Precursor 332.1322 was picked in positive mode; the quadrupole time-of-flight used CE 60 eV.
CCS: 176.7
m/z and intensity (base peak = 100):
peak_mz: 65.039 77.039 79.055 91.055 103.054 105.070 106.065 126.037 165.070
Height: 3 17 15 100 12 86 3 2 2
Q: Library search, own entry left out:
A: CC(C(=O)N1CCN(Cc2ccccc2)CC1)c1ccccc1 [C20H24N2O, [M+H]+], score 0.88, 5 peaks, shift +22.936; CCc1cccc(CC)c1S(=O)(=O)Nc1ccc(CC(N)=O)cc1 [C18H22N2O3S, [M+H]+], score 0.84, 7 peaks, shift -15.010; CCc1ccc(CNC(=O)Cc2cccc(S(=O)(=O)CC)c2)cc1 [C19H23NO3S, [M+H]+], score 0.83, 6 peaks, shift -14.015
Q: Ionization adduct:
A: [M+H]+
Q: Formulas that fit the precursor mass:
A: C18H21NO3S (+2.1 ppm), C15H25NO3S2 (-8.0 ppm), C12H26ClNO5S (+8.8 ppm); 55 CHNOPSFCl formulas within 10 ppm
Q: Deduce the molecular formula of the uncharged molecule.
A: C18H21NO3S
Q: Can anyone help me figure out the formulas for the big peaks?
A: 105.070 C8H9+; 103.054 C8H7+; 91.055 C7H7+; 79.055 C6H7+; 77.039 C6H5+
Q: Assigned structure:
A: Cc1ccccc1CC(=O)NCCS(=O)(=O)Cc1ccccc1
